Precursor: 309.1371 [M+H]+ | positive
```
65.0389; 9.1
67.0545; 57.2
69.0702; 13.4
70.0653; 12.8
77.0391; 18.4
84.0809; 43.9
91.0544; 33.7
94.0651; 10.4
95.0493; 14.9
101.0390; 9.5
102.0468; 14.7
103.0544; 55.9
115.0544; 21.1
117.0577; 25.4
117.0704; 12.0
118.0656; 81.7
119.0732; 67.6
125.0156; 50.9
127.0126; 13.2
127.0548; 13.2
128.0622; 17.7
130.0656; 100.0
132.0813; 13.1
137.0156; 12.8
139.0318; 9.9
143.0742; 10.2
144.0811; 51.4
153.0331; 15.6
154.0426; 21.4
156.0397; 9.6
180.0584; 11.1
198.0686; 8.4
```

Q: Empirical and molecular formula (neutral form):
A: C16H21ClN2O2
Q: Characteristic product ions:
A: 125.0156 = chlorobenzyl; 91.0544 = benzyl/tropylium
Q: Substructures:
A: amide, primary amine, benzene ring, morpholine, aryl chloride
Q: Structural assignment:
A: NC1CCCC1C(=O)N1CCOC(c2ccccc2Cl)C1
Q: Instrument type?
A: Bruker timsTOF Pro 2
Q: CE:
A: 60 eV
Q: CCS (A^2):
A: 173.3
